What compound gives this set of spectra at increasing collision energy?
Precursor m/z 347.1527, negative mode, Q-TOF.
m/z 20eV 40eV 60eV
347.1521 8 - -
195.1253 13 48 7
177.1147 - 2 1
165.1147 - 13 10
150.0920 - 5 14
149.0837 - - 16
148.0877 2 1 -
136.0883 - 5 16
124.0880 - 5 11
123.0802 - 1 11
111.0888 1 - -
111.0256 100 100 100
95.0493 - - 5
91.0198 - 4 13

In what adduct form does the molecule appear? [M-H]-. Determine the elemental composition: C17H21FN4O3. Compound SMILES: CCCc1n[nH]c(C2CN(C(=O)COc3ccccc3F)CCO2)n1.
